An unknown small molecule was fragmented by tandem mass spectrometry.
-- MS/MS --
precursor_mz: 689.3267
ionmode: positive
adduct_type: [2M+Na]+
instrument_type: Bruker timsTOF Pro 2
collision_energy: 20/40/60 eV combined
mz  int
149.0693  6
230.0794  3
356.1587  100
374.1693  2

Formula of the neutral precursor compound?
C17H23N3O4
SMILES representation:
CCOc1ccc(-c2nonc2NC(=O)CC(C)C)cc1OCC
